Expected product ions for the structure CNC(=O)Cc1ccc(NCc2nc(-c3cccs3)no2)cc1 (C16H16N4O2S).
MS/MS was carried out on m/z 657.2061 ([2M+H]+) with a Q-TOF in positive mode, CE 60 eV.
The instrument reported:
MZ, Intensity, annotation
118.0653, 6, C8H8N+
119.0746, 3, C8H9N+
125.0184, 3, C5H5N2S+
146.0609, 8, C9H8NO+
177.1031, 100, C10H13N2O+
270.0694, 3, C14H12N3OS+
